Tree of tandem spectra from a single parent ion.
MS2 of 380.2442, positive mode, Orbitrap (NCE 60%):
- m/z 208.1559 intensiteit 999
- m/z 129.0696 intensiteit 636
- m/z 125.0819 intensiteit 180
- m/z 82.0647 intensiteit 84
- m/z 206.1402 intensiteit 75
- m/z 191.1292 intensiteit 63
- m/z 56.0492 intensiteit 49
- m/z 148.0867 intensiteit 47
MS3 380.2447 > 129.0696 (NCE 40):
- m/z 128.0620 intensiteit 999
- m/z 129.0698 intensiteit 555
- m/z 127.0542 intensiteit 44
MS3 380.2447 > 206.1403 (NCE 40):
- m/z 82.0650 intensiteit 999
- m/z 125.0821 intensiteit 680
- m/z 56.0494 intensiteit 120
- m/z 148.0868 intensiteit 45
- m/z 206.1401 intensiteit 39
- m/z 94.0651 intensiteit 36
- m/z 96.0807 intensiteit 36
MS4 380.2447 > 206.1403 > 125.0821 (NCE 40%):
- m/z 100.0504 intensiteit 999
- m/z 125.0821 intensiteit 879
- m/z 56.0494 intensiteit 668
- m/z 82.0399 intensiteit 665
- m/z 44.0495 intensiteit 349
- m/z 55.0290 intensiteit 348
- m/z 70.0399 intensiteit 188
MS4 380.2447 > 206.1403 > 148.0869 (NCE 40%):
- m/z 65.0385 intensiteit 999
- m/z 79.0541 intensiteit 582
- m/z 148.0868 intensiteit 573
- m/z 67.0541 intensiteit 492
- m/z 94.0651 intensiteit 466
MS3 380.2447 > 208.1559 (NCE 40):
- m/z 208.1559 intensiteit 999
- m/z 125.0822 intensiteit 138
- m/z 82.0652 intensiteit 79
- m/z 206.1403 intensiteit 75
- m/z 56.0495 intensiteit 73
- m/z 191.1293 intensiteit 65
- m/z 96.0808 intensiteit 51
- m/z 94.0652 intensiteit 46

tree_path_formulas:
C22H30N5O+ -(C12H21N5O)-> C10H9+
C22H30N5O+ -(C12H14O)-> C10H16N5+ -(C5H7N)-> C5H9N4+
C22H30N5O+ -(C12H14O)-> C10H16N5+ -(C2H6N2)-> C8H10N3+
C22H30N5O+ -(C12H12O)-> C10H18N5+
{"adduct": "[M+H]+", "formula": "C22H29N5O", "smiles": "O=C(CC1CCc2ccccc2C1)N1CCC(c2nnc3n2CCNC3)CC1"}
